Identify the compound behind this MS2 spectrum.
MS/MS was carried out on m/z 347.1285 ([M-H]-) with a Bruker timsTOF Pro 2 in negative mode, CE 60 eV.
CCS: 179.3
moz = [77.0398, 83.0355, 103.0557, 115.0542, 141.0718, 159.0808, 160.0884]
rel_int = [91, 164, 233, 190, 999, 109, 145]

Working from [M-H]-: M = 347.1285 + 1.0073 = 348.1358 Da.
Accurate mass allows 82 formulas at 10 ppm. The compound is C17H21ClN4O2 (+1.4 ppm, 9 rings plus double bonds).
Major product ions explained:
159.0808 C11H11O-, loss of C6H9ClN4O
141.0718 C11H9-, loss of C6H11ClN4O2
115.0542 C9H7-, loss of C8H13ClN4O2
103.0557 C8H7-, loss of C9H13ClN4O2
83.0355 C2H3N4-, loss of C15H17ClO2
77.0398 C6H5-, loss of C11H15ClN4O2
Matched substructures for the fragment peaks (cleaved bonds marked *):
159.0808 *c1ccccc1C1(*)CCOCC1
83.0355 *Nc1ncnn1*
77.0398 *c1ccccc1*
Candidate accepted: CC(C)n1ncnc1NC(=O)C1(c2ccccc2Cl)CCOCC1, C17H21ClN4O2.
